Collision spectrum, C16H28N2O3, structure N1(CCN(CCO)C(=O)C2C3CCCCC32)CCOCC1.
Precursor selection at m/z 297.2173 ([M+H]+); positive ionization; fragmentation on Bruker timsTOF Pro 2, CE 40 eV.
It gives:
95.087 (4) (C7H11+); 123.081 (5) (C8H11O+); 142.087 (4) (C7H12NO2+); 166.124 (7) (C10H16NO+); 168.103 (6) (C9H14NO2+); 210.150 (100) (C12H20NO2+)
